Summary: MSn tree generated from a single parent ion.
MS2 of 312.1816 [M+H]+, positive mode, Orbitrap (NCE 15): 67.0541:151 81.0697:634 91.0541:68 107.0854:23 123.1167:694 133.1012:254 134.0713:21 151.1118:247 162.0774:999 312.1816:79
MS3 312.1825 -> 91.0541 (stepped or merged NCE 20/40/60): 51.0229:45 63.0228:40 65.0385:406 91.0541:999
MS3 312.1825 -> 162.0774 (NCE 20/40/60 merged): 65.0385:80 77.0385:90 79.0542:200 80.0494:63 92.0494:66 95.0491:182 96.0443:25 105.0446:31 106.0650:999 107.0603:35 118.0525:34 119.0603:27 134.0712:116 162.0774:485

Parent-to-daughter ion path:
C17H22N5O+ -(C10H15N5O)-> C7H7+
C17H22N5O+ -(C10H14O)-> C7H8N5+
{"formula": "C17H21N5O", "smiles": "O=C(Nc1ccccc1-c1nn[nH]n1)C1CCC(C2CC2)CC1"}
